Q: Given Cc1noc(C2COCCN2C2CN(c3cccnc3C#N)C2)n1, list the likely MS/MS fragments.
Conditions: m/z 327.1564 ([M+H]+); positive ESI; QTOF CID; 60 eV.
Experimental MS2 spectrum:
msms <- data.frame(mz = c(78.034, 103.029, 105.045, 111.068, 112.076, 118.053, 130.040, 131.061, 132.056, 144.056, 146.072, 158.071),
  intensity = c(551, 999, 874, 181, 161, 309, 460, 163, 951, 375, 184, 130))
Collision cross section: 179.2
